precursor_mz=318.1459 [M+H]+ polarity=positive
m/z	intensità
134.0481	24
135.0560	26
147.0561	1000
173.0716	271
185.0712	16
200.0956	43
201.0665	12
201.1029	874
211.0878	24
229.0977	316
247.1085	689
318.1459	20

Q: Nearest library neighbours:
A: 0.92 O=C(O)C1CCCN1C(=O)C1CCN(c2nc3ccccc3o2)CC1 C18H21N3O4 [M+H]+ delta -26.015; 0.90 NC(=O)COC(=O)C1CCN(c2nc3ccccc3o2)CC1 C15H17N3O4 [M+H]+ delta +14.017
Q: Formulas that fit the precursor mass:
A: C9H25ClN5O3P (+0.8 ppm), C16H19N3O4 (+3.4 ppm), C16H19F4NO (-5.2 ppm), C13H23ClF3NO2 (+5.3 ppm), C11H17F2N7O2 (-8.1 ppm); 41 CHNOPSFCl formulas within 10 ppm
Q: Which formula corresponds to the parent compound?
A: C16H19N3O4
Q: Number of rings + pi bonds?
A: 9
Q: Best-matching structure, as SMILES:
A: CC(OC(=O)C1CCN(c2nc3ccccc3o2)CC1)C(N)=O
Q: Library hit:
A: 1-carbamoylethyl 1-(1,3-benzoxazol-2-yl)piperidine-4-carboxylate
Q: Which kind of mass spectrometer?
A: Bruker timsTOF Pro 2
Q: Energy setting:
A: 40 eV
Q: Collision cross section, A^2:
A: 166.1
